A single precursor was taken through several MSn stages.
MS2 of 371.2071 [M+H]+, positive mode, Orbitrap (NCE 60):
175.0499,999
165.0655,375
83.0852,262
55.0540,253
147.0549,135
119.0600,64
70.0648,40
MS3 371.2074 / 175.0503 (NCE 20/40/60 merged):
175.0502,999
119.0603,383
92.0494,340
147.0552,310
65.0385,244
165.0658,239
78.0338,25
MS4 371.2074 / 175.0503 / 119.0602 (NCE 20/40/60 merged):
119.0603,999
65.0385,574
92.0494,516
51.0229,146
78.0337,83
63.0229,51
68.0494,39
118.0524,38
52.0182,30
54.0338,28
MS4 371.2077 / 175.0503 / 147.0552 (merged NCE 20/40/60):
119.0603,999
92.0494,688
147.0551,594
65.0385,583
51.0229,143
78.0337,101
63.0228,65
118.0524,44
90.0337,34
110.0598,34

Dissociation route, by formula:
C20H27N4O3+, minus C11H20N2O gives C9H7N2O2+, minus C2O2 gives C7H7N2+
C20H27N4O3+, minus C11H20N2O gives C9H7N2O2+, minus CO gives C8H7N2O+
{"formula": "C20H26N4O3", "smiles": "C1CCCCC1C(=O)N1CCC(NC(=O)c2ccc3[nH]c(=O)n(C)c3c2)C1"}
